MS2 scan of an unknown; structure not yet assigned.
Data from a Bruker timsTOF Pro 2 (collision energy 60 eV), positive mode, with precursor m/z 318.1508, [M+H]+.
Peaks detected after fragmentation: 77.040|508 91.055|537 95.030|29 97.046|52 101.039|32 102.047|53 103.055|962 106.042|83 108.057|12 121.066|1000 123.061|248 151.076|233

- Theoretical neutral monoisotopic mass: 317.1427
- Assign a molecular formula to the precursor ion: C18H21FNO3+
- Which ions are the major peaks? 123.061 C8H8F+; 97.046 C6H6F+
- Fragment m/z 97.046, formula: C6H6F+
- The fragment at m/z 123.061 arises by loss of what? C10H13NO3
- Suggest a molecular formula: C18H20FNO3
- Ring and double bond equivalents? 9
- List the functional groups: amide, methoxy, benzene ring, aryl fluoride
- Can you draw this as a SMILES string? COc1ccc(CC(=O)NC(C)c2cccc(F)c2)c(OC)c1
